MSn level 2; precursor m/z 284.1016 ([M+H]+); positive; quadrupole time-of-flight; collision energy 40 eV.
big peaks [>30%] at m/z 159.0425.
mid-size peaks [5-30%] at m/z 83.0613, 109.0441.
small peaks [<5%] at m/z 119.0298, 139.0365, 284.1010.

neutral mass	283.0932
precursor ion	C13H13F3N3O+
fragments	159.0425 C8H6F3+, 109.0441 C7H6F+, 83.0613 C4H7N2+
formula	C13H12F3N3O
rdbe	8
groups	amide; benzene ring; pyrazole; trifluoromethyl
name	1-methyl-N-{[4-(trifluoromethyl)phenyl]methyl}-1H-pyrazole-5-carboxamide
smiles	Cn1nccc1C(=O)NCc1ccc(C(F)(F)F)cc1
